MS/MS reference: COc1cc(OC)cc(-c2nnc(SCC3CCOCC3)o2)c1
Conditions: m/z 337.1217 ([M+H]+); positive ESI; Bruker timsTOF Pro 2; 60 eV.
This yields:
69.070 46 C5H9+
77.039 59 C6H5+
79.055 56 C6H7+
81.070 50 C6H9+
91.055 41 C7H7+
99.081 65 C6H11O+
103.042 19
107.014 40
107.050 22 C7H7O+
122.037 100 C7H6O2+
134.061 21
137.061 29 C8H9O2+
163.063 36
164.071 48
165.055 19
CCS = 183.0
